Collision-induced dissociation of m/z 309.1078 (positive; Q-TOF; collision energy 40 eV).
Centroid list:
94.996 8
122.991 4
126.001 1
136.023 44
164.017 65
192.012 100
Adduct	[M+H]+
Formula	C15H17FN2O2S
Smiles	Cc1nc(-c2cc(C(=O)N3CCCC(C)(F)C3)co2)cs1
